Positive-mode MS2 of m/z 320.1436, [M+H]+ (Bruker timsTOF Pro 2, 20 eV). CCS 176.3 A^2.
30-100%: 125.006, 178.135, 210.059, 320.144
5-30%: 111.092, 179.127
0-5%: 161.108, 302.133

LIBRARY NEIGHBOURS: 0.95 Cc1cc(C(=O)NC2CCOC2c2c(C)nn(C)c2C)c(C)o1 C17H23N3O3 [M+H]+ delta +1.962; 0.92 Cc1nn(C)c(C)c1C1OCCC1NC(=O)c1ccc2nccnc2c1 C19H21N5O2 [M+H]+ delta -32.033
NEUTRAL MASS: 319.1354
FORMULA: C16H21N3O2S
FRAGMENTS: 210.059 C10H12NO2S+; 178.135 C10H16N3+; 125.006 C6H5OS+
SMILES: Cc1cscc1C(=O)NC1CCOC1c1c(C)nn(C)c1C
